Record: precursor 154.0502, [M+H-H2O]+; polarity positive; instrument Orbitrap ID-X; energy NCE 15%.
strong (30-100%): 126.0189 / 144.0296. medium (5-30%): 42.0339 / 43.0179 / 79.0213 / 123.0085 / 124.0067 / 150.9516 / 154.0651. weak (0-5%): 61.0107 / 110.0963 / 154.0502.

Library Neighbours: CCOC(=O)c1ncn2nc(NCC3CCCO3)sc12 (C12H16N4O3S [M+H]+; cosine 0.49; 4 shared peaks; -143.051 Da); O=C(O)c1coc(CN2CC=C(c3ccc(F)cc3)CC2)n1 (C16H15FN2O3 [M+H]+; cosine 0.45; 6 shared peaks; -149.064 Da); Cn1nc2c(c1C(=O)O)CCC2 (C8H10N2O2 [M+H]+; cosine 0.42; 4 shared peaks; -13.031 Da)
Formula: C7H9NO4
Fragments: 126.0189 C5H4NO3+, 123.0085 C6H3O3+, 43.0179 C2H3O+
Neutral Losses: C2H4 (ethylene) to 126.0189
Name: 5-Ethoxy-2-methyloxazole-4-carboxylic acid
Smiles: CCOc1oc(C)nc1C(=O)O
